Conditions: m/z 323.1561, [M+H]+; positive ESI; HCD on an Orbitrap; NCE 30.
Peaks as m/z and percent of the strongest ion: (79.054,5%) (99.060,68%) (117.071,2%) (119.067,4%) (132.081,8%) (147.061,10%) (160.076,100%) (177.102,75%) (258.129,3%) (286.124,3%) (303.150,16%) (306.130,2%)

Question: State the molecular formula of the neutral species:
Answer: C17H20F2N2O2
Question: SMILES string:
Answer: NC(=O)C1Cc2ccccc2N(C(=O)C2CCCC(F)(F)C2)C1
